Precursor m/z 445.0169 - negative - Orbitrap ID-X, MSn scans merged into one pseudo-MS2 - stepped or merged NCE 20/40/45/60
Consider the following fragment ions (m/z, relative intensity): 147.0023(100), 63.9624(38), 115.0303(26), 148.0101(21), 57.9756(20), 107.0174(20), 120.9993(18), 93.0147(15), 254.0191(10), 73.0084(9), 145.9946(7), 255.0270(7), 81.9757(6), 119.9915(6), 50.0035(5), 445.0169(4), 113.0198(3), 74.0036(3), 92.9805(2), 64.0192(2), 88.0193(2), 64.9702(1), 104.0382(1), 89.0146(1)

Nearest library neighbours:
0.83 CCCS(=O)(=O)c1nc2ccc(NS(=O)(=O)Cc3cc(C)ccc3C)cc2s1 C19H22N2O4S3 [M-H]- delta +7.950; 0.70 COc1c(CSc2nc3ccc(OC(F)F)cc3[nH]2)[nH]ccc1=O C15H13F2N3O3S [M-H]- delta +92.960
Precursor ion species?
[M-H]-
What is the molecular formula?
C17H16F2N2O4S3
Determine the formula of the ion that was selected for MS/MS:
C17H15F2N2O4S3-
Identify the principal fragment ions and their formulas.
148.0101 C7H4N2S-, 147.0023 C7H3N2S-, 107.0174 C3H7O2S-, 93.0147 C6H2F-, 63.9624 O2S-
Which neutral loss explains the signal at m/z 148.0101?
C10H11F2O4S2
Notes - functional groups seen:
sulfone; aniline nitrogen; sulfonamide; benzene ring; thiazole; aryl fluoride
Annotated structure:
CCCS(=O)(=O)c1nc2ccc(NS(=O)(=O)Cc3cc(F)cc(F)c3)cc2s1
Name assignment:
1-(3,5-DIFLUOROPHENYL)-N-[2-(PROPANE-1-SULFONYL)-1,3-BENZOTHIAZOL-6-YL]METHANESULFONAMIDE
